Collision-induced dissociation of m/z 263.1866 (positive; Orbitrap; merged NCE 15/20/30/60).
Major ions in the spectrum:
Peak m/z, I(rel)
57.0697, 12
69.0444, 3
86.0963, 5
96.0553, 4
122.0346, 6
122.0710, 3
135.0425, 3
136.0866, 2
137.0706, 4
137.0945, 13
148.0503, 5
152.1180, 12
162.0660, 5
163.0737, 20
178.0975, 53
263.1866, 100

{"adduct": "[M+H]+", "neutral_mass": "262.1794", "formula": "C14H22N4O", "smiles": "C1(NC(=O)Nc2cnc(C(C)(C)C)nc2)CC(C)C1"}
